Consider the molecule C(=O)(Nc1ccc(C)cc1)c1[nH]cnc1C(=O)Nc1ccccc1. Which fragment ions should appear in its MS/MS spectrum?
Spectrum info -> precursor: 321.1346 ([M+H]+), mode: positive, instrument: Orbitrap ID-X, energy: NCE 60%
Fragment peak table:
LOW ABUNDANCE, ≤ 5 %: 105.0446	109.0646
LESS ABUNDANT, 5–30 %: 91.0541 [C7H7+]	95.0490	119.0603	120.0444 [C7H6NO+]	155.0602	169.0396 [C10H5N2O+]	170.0713 [C10H8N3+]	183.0553 [C11H7N2O+]	184.0871 [C11H10N3+]	187.0503
ABUNDANT, > 30 %: 143.0603	157.0760	196.0507 [C11H6N3O+]	201.0660	210.0662 [C12H8N3O+]	214.0612 [C11H8N3O2+]	228.0769 [C12H10N3O2+]
